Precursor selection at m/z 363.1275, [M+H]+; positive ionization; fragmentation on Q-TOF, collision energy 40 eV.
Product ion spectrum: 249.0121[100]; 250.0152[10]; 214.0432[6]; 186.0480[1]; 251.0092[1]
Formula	C19H20ClFN2O2
Rdbe	10
Smiles	CNC1CCN(C(=O)c2cc(Cl)ccc2Oc2ccc(F)cc2)CC1
